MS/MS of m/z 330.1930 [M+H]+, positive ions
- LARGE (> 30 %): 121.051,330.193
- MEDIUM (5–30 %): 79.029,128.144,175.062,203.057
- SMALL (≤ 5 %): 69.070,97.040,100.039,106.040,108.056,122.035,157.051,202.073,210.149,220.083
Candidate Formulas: C17H23N5O2 (+1.7 ppm), C13H28FNO7 (+2.3 ppm), C10H28FN7S2 (+7.8 ppm), C15H22F3N5 (+9.1 ppm), C17H28FNO2S (+9.9 ppm); 26 CHNOPSFCl formulas within 10 ppm
Formula: C17H23N5O2
Smiles: CC1CCCC(C)N(C(=O)CCc2nc(-c3ncccn3)no2)C1
Instrument: Bruker timsTOF Pro 2
Collision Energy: 20/40/60 eV combined
Ccs: 180.5
